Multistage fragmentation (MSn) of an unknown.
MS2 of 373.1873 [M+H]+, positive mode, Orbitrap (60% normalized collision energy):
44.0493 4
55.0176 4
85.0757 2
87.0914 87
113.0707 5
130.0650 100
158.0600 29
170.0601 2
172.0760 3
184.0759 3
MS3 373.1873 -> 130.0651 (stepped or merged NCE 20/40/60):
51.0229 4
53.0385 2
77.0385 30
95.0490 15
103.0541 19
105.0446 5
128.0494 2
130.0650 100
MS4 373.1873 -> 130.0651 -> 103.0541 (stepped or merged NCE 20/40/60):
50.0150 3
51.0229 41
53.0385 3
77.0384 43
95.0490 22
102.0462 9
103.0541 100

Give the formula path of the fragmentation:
C19H25N4O4+ -(C10H17N3O4)-> C9H8N+ -(CHN)-> C8H7+
Formula	C19H24N4O4
Smiles	O=C(O)CCNC(=O)N1CCN(C(=O)CCc2c[nH]c3ccccc23)CC1
